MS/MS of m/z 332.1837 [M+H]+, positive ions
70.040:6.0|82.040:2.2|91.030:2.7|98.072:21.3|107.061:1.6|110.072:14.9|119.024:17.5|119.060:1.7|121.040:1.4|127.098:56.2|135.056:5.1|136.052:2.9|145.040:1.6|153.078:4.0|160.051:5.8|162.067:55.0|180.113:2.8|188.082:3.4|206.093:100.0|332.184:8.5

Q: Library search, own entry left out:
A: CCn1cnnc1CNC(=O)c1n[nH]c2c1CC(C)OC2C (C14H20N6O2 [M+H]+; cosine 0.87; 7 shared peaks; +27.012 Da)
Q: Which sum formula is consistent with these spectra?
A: C15H21N7O2
Q: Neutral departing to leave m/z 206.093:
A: C5H10N4
Q: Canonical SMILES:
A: CCn1cnnc1CNC(=O)Nc1ccc(N2CCOCC2)nc1
Q: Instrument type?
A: Bruker timsTOF Pro 2
Q: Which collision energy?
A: stepped 20/40/60 eV
Q: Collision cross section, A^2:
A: 186.5
